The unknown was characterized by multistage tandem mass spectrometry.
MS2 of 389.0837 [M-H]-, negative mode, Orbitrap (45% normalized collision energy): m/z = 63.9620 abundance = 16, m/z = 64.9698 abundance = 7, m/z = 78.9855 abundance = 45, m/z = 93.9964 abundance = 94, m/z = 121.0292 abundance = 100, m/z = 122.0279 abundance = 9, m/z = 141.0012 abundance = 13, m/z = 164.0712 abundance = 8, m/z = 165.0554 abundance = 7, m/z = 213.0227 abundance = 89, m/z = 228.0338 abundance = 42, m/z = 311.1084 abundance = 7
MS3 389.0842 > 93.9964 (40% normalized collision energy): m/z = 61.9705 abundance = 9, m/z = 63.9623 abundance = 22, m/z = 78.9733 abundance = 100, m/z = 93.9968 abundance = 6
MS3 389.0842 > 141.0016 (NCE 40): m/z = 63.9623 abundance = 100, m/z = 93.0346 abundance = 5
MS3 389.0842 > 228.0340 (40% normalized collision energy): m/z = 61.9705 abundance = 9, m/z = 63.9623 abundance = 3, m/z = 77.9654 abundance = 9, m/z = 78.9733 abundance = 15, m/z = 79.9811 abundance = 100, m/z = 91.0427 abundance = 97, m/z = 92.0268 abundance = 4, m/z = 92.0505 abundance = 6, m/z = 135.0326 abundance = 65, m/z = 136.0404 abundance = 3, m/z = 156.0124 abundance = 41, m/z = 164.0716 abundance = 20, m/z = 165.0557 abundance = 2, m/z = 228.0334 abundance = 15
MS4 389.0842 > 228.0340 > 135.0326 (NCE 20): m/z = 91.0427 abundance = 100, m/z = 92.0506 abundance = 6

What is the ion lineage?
C15H21N2O6S2- -(C14H17NO4S)-> CH4NO2S-
C15H21N2O6S2- -(C9H16N2O4S)-> C6H5O2S-
C15H21N2O6S2- -(C6H11NO2S)-> C9H10NO4S-
Formula	C15H22N2O6S2
Smiles	CCOC(=O)c1cccc(S(=O)(=O)N2CCCC(NS(C)(=O)=O)C2)c1
